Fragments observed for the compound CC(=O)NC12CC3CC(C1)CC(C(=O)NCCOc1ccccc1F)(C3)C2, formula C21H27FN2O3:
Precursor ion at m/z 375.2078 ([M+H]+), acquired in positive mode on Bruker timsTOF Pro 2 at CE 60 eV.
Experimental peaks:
- 77.0386 [13]
- 91.0543 [16]
- 93.0700 [50]
- 94.0653 [71]
- 105.0340 [2]
- 105.0702 [17]
- 108.0809 [6]
- 112.0756 [2]
- 133.1016 [16]
- 136.0759 [18]
- 148.0763 [2]
- 150.1283 [100]
- 192.1390 [3]
- 204.1389 [15]
- 263.1756 [5]
